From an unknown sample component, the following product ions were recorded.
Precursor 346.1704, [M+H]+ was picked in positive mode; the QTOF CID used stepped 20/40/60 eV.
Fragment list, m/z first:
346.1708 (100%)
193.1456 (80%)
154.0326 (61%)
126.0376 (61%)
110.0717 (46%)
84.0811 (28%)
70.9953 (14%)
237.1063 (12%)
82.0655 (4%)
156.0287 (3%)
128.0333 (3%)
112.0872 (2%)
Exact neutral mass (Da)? 345.1623. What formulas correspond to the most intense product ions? 193.1456 C10H17N4+, 154.0326 C7H8NOS+, 126.0376 C6H8NS+. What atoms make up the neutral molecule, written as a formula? C17H23N5OS. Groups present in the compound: amide; aniline nitrogen; piperidine; thiazole. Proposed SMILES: CCc1nc(CC(=O)N2CCC(N(C)c3cccnn3)CC2)cs1. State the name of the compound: 2-(2-ethyl-1,3-thiazol-4-yl)-1-{4-[methyl(pyridazin-3-yl)amino]piperidin-1-yl}ethan-1-one.
